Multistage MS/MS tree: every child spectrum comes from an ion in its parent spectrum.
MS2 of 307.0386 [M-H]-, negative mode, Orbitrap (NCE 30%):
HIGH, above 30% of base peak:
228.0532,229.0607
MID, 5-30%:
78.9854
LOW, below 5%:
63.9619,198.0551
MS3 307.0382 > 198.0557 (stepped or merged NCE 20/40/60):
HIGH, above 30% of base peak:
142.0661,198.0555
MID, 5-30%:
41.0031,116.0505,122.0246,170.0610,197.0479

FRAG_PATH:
C13H11N2O5S- -(CH3NO3S)-> C12H8NO2-
formula: C13H12N2O5S
class: Benzene and substituted derivatives / Diphenylethers
smiles: CS(=O)(=O)Nc1ccc([N+](=O)[O-])cc1Oc1ccccc1
name: nimesulide
